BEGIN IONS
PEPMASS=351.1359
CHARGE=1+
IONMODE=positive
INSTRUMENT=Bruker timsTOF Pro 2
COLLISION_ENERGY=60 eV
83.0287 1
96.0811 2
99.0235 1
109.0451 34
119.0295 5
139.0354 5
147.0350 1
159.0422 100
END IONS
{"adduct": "[M+H]+", "neutral_mass": "350.1276", "precursor_ion": "C15H22F3N2O2S+", "fragments": "159.0422 C8H6F3+; 139.0354 C8H5F2+; 109.0451 C7H6F+", "formula": "C15H21F3N2O2S", "rdbe": "5", "groups": "primary amine; sulfonamide; benzene ring; piperidine; trifluoromethyl", "smiles": "CC(N)C1CCCN(S(=O)(=O)Cc2cccc(C(F)(F)F)c2)C1"}
